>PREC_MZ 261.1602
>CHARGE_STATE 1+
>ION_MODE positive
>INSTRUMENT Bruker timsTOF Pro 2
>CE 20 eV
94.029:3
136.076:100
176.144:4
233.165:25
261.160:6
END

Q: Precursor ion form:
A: [M+H-NH3]+
Q: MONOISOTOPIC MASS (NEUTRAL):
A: 277.1790
Q: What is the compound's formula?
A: C15H23N3O2
Q: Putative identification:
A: N-(1-carbamoylcyclopentyl)-N-methyl-1-(propan-2-yl)-1H-pyrrole-2-carboxamide
Q: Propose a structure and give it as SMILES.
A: CC(C)n1cccc1C(=O)N(C)C1(C(N)=O)CCCC1
